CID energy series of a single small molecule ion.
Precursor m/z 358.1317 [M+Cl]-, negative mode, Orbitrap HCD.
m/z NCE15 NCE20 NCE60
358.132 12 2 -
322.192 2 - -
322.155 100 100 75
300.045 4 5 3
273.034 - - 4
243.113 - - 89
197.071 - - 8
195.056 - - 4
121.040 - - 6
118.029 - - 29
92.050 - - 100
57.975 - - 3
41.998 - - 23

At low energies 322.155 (C19H20N3O2-) dominates the spectrum; 92.050 (C6H6N-) does so at high energies.
{"fragments": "322.155 C19H20N3O2-; 243.113 C14H15N2O2-; 118.029 C7H4NO-; 92.050 C6H6N-; 41.998 CNO-", "formula": "C19H21N3O2", "smiles": "O=C(Nc1cccc(C(=O)NC2CCCCC2)c1)c1cccnc1"}
